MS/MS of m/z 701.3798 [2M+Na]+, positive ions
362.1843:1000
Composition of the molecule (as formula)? C20H25N3O2
Interpreted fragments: 362.1843 C20H25N3NaO2+
Calculate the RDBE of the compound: 10
Instrument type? Bruker timsTOF Pro 2
Which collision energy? 60 eV
CCS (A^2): 265.4
